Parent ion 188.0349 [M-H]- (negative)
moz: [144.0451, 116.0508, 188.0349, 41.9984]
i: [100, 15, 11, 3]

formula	C10H7NO3
diagnostic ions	41.9984 = cyanate
class	Organoheterocyclic compounds > Isoquinolines and derivatives
smiles	O=C(O)c1cc2ccccc2c(=O)[nH]1
instrument	Orbitrap ID-X
collision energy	stepped or merged NCE 15/20/60
